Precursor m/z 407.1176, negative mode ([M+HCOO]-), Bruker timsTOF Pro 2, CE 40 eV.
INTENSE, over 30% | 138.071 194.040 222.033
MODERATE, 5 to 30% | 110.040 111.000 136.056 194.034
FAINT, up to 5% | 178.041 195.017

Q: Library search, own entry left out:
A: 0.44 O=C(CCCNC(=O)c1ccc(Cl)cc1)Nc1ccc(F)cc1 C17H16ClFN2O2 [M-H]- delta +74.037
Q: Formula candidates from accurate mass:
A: C19H20ClFN2O2 (-0.9 ppm), C19H22O5S (+1.7 ppm), C14H22F4O4S (+5.3 ppm), C17H25ClFO3P (-5.5 ppm), C10H21F3N6OS2 (+6.5 ppm); 107 CHNOPSFCl formulas within 10 ppm
Q: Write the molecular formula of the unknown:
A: C19H20ClFN2O2
Q: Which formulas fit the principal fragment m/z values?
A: 222.033 C11H9ClNO2-, 178.041 C10H9ClN-, 138.071 C8H9FN-, 136.056 C8H7FN-, 110.040 C6H5FN-
Q: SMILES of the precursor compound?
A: CCN(C(=O)CCCNC(=O)c1ccc(Cl)cc1)c1ccc(F)cc1
Q: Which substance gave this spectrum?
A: 4-[(4-chlorophenyl)formamido]-N-ethyl-N-(4-fluorophenyl)butanamide
